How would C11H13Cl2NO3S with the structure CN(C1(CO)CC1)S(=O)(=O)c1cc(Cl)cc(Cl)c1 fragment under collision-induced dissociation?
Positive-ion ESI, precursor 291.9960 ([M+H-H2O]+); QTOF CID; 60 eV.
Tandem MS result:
LARGE, 30-100%: 108.985	144.961
MEDIUM, 5-30%: 74.016	172.967
SMALL, 0-5%: 75.023	164.933
CCS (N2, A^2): 159.4
